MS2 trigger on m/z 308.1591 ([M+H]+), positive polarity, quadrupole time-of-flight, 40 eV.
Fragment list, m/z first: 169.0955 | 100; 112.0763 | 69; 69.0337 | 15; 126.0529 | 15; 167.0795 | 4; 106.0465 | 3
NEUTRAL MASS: 307.1508
PRECURSOR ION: C13H21F3N3O2+
FRAGMENTS: 169.0955 C6H12F3N2+, 167.0795 C6H10F3N2+, 126.0529 C4H7F3N+, 112.0763 C6H10NO+, 69.0337 C4H5O+
FORMULA: C13H20F3N3O2
RDBE: 4
GROUPS: amide, lactam, tertiary amine, piperazine, trifluoromethyl
SMILES: CC1CC(=O)NC(C(=O)N2CCN(CC(F)(F)F)CC2)C1
